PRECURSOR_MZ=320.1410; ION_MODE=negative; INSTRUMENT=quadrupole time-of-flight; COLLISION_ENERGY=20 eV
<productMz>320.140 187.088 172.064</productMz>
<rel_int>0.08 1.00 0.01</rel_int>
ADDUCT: [M-H]-
NEUTRAL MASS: 321.1477
CANDIDATE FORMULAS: C19H19N3O2 (+1.7 ppm), C16H20FN3O3 (-1.8 ppm), C12H24FN5S2 (+8.0 ppm), C13H24ClN3O4 (+8.5 ppm), C14H17F2N7 (-9.6 ppm); 33 CHNOPSFCl formulas within 10 ppm
FORMULA: C19H19N3O2
PRECURSOR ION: C19H18N3O2-
FRAGMENTS: 187.088 C11H11N2O-
SMILES: c1(CC)ccc2nc(CC(=O)Nc3ccc(C)cc3)[nH]c(=O)c2c1
